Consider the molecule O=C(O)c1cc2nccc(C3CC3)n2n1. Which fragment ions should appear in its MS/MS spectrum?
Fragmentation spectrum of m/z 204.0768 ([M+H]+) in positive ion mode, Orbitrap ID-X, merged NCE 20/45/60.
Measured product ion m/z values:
strong (>30%): 131.0603 204.0768 [C10H10N3O2+]
medium (5-30%): 65.0383 91.0414 95.0489 104.0493 118.0524
weak (<5%): 92.0493
